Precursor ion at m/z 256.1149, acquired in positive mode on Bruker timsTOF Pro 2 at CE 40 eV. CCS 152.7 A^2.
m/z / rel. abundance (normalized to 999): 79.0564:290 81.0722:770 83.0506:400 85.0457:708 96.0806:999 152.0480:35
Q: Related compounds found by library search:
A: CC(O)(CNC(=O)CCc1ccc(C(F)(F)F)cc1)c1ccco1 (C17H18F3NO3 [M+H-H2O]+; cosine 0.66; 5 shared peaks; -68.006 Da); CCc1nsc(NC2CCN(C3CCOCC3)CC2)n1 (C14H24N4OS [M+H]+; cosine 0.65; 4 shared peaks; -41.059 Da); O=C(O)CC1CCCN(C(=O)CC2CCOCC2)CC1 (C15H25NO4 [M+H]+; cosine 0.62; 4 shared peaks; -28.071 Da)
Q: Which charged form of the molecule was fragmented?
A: [M+H-CH3OH]+
Q: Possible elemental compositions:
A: C14H19F2NO3 (+1.9 ppm), C9H20ClF2N5O (+4.9 ppm), C7H16F3N7O2 (+7.2 ppm), C20H17NO (+9.8 ppm); 22 CHNOPSFCl formulas within 10 ppm
Q: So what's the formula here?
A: C14H19F2NO3
Q: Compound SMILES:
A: COCC(NC(=O)C1CCC(F)(F)C1)c1ccc(C)o1
